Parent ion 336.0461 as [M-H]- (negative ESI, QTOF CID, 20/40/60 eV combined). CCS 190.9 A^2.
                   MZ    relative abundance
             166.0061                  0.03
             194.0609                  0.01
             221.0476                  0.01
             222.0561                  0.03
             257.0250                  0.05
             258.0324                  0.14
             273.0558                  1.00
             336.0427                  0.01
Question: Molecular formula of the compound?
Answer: C16H16ClNO3S
Question: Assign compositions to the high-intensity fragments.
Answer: 258.0324 C14H9ClNO2-; 166.0061 C8H5ClNO-
Question: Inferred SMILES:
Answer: CS(=O)Cc1cc(NC(=O)c2ccc(OC)cc2)ccc1Cl
